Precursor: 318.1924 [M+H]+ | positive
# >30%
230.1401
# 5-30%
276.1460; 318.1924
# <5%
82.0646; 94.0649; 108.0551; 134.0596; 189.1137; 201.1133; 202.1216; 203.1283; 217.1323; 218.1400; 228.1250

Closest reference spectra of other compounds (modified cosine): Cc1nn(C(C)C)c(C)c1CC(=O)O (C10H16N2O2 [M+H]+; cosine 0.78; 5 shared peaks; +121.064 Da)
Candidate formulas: C16H23N5O2 (-0.2 ppm), C16H31NOS2 (+1.3 ppm), C11H26F3N5S (-3.1 ppm), C11H23F4N5O (+3.9 ppm), C15H27NO6 (+4.1 ppm); 9 CHNOPSFCl formulas within 5 ppm
Give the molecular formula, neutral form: C16H23N5O2
Main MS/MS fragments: 276.1460 C13H18N5O2+, 230.1401 C12H16N5+, 218.1400 C11H16N5+, 201.1133 C11H13N4+
Which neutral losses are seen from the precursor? C3H6 (propene) to 276.1460
Count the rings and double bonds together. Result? 8
Connectivity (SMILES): CC(C)OCC(=O)Nc1c(-c2cnn(C)c2)nc2n1CCCC2
Which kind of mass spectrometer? Orbitrap ID-X
CE: NCE 45
